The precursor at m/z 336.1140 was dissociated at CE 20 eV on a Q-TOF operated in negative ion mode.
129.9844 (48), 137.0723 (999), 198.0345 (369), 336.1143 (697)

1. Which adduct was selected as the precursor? [M-H]-
2. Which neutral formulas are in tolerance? C14H19N5O3S (+1.2 ppm), C12H21F2N5S2 (+1.9 ppm), C14H19F4N3S (-6.8 ppm), C13H22Cl2FN5 (-7.0 ppm), C17H21FNO3P (-9.0 ppm); 60 CHNOPSFCl formulas within 10 ppm
3. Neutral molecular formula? C14H19N5O3S
4. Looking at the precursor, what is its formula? C14H18N5O3S-
5. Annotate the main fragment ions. 198.0345 C7H8N3O2S-, 137.0723 C7H9N2O-
6. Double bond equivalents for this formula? 8
7. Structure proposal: c1cnc(N(C)C)c(OC2CCN(S(=O)(=O)c3c[nH]cn3)C2)c1
